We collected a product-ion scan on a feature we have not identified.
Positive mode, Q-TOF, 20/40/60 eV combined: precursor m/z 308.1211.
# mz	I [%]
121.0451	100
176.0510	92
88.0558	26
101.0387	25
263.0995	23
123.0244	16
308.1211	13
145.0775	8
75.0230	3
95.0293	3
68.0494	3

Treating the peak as [M+H]+ leaves a neutral of 308.1211 - 1.0073 = 307.1138 Da.
formula_candidates=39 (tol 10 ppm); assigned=C15H15F2N3O2; error=+1.9 ppm; rdbe=9
Top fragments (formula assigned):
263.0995 C14H13F2N2O+, loss of formamide (or NH3 + CO) (CH3NO)
176.0510 C10H7FNO+, loss of C5H9FN2O
145.0775 C6H10FN2O+, loss of C9H6FNO
95.0293 C6H4F+, loss of C9H12FN3O2
88.0558 C4H7FN+, loss of C11H9FN2O2
75.0230 C6H3+, loss of C9H13F2N3O2
Likely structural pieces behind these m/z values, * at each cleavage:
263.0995 *C1CC(F)CN1Cc1ncc(-c2ccccc2F)o1
176.0510 *Cc1ncc(-c2ccccc2F)o1
145.0775 *CN1CC(F)CC1C(N)=O
95.0293 *c1ccccc1F
Confirmed: NC(=O)C1CC(F)CN1Cc1ncc(-c2ccccc2F)o1 (C15H15F2N3O2).
